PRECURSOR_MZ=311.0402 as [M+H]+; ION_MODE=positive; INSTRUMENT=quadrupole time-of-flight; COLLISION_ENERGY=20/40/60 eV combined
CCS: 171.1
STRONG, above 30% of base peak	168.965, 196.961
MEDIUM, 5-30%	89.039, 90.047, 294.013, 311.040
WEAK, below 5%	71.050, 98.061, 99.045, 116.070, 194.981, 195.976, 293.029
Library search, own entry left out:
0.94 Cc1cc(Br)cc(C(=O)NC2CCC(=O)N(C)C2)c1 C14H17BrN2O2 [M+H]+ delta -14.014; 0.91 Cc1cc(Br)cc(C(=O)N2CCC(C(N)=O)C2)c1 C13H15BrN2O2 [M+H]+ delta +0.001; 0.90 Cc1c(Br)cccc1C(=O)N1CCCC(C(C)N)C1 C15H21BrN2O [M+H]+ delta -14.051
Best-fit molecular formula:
C13H15BrN2O2
Give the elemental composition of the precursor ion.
C13H16BrN2O2+
Proposed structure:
Cc1cc(Br)cc(C(=O)NC2CCC(=O)NC2)c1
Assigned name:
3-bromo-5-methyl-N-(6-oxopiperidin-3-yl)benzamide
